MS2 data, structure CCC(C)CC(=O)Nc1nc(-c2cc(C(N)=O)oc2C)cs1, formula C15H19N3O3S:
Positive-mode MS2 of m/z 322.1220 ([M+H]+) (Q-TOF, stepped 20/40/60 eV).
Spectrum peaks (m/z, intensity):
[322.123, 14] "C15H20N3O3S+"; [224.050, 100] "C9H10N3O2S+"; [181.043, 16] "C8H9N2OS+"; [179.028, 14] "C8H7N2OS+"; [153.048, 6] "C7H9N2S+"; [152.041, 6] "C7H8N2S+"; [151.033, 6] "C7H7N2S+"; [111.027, 7]
